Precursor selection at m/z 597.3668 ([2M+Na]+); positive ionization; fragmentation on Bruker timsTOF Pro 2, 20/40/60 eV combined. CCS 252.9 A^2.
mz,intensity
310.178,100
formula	C18H25NO2
